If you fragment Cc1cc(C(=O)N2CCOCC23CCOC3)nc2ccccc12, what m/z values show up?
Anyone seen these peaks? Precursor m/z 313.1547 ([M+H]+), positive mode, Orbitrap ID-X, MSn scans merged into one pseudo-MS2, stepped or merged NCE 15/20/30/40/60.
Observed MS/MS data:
(55.0540,10) C4H7+
(83.0490,36) C5H7O+
(115.0541,25)
(116.0494,7)
(140.0494,6) C10H6N+
(142.0651,54) C10H8N+
(160.0393,7)
(160.0756,75)
(188.0706,14)
(213.1023,21) C13H13N2O+
(231.1130,5) C13H15N2O2+
(313.1549,100) C18H21N2O3+
